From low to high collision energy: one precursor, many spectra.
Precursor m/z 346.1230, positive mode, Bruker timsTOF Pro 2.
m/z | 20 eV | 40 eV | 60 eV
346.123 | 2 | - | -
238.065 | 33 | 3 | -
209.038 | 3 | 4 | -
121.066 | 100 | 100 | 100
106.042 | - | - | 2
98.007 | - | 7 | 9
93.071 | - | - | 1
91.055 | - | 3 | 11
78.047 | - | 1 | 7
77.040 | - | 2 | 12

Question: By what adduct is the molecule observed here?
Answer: [M+H]+
Question: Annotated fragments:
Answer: 238.065 C10H12N3O2S+; 121.066 C8H9O+; 91.055 C7H7+; 77.040 C6H5+
Question: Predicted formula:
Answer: C17H19N3O3S
Question: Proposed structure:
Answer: O=C(NCc1nccs1)C1CC(=O)N(Cc2ccc(OC)cc2)C1
